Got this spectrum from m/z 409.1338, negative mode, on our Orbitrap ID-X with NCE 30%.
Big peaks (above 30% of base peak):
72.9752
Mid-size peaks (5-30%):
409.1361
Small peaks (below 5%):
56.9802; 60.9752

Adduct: [M-H]-
Formula: C21H22N4O3S
Name: N-{3-[4-(PYRIDIN-2-YL)PIPERAZINE-1-CARBONYL]PHENYL}-5,6-DIHYDRO-1,4-OXATHIINE-2-CARBOXAMIDE
Smiles: O=C(Nc1cccc(C(=O)N2CCN(c3ccccn3)CC2)c1)C1=CSCCO1
